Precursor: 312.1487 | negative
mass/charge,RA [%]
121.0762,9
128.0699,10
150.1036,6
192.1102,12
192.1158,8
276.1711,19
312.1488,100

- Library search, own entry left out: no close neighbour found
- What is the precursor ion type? [M+Cl]-
- Composition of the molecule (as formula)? C15H23N3O2
- Can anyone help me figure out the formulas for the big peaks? 276.1711 C15H22N3O2-, 150.1036 C8H12N3-, 128.0699 C6H10NO2-, 121.0762 C7H9N2-
- Groups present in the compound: amide, alcohol, imidazole
- Inferred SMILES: O=C(CC1(O)CCCC1)NCC1CCc2nccn2C1
- Which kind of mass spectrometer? Bruker timsTOF Pro 2
- Collision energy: 20/40/60 eV combined
- CCS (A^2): 248.4
